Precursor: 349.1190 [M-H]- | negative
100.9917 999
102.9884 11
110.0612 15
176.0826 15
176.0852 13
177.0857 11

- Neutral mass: 350.1258
- Formula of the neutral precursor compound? C15H19ClN6O2
- Best-matching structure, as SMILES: c1(Cl)cnn(CCC(=O)NC2CCC(=O)NC2c2nccn2C)c1
- Which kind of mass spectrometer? Bruker timsTOF Pro 2
- Collision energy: 40 eV
- Collision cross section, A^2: 190.9
